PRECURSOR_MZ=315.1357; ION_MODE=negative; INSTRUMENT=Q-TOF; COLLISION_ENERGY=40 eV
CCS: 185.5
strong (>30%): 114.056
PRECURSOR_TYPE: [M-H]-. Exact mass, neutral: 316.1423. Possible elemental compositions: C11H26Cl2N4O2 (-1.0 ppm), C17H20N2O4 (+2.1 ppm), C12H26F2N2OS2 (-7.9 ppm); 46 CHNOPSFCl formulas within 10 ppm. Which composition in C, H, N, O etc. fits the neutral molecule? C17H20N2O4. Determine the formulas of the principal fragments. 114.056 C5H8NO2-. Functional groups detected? carboxylic acid; amide; lactam; benzene ring; pyrrolidine. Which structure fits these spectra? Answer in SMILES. O=C(O)C1CCN(C(=O)Cc2ccc(N3CCCC3=O)cc2)C1. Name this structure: 1-{2-[4-(2-oxopyrrolidin-1-yl)phenyl]acetyl}pyrrolidine-3-carboxylic acid.
